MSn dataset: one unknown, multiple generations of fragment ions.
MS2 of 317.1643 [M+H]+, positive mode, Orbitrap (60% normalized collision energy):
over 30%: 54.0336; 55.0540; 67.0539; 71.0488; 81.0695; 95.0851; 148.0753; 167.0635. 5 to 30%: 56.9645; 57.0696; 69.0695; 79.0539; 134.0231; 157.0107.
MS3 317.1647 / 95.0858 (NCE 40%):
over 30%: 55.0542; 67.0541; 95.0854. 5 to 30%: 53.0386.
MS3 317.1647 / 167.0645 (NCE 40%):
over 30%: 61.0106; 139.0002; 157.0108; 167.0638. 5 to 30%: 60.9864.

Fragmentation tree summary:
C13H25N4O3S+, minus C6H14N4O3S gives C7H11+
FORMULA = C13H24N4O3S
SMILES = N(C1CCOC(C(CC)CC)C1)S(=O)(=O)c1cn(C)nn1
